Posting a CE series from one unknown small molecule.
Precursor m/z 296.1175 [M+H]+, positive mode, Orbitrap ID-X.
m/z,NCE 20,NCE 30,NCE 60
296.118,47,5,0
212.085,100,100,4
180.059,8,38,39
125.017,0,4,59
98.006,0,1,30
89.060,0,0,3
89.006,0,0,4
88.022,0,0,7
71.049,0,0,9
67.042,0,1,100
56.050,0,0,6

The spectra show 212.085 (C9H14N3OS+) as the strongest signal at low energy, with 67.042 (C4H5N+) taking its place at high energy.
fragments: 212.085 C9H14N3OS+, 180.059 C8H10N3S+, 125.017 C5H5N2S+, 98.006 C4H4NS+, 67.042 C4H5N+
formula: C12H17N5O2S
smiles: COC1CC(c2nnc(C)o2)N(c2nc(CC)ns2)C1
